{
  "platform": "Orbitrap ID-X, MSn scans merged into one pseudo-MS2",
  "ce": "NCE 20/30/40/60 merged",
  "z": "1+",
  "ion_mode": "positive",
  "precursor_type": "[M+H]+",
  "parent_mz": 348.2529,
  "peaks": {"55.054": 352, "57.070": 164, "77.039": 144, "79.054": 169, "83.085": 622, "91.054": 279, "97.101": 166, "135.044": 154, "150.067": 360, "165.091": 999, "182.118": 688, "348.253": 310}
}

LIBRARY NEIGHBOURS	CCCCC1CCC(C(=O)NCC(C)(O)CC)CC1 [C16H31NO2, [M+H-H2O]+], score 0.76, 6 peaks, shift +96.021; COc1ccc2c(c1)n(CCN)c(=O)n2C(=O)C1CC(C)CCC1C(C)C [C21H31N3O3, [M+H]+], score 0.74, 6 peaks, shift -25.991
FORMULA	C21H33NO3
PRECURSOR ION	C21H34NO3+
DIAGNOSTIC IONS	91.054 = benzyl/tropylium; 77.039 = phenyl; 57.070 = butyl cation
SMILES	CCCCC1CCC(C(=O)NCCc2ccc(OC)c(OC)c2)CC1
